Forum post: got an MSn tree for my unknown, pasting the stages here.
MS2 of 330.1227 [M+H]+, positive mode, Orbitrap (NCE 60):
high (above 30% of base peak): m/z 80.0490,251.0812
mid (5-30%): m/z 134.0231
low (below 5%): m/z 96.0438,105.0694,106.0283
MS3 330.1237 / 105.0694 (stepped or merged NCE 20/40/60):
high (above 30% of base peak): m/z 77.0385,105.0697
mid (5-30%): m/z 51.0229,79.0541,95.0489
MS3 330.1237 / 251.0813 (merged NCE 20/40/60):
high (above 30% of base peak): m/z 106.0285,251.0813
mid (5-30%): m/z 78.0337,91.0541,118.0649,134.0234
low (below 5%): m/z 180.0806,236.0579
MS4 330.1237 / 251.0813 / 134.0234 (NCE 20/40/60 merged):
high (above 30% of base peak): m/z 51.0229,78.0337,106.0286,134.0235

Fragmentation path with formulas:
C20H16N3O2+, minus C5H5N gives C15H11N2O2+
formula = C20H15N3O2
smiles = Cc1cccc(-c2nc3cc(NC(=O)c4ccccn4)ccc3o2)c1
name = N-[2-(3-methylphenyl)-1,3-benzoxazol-5-yl]-2-pyridinecarboxamide
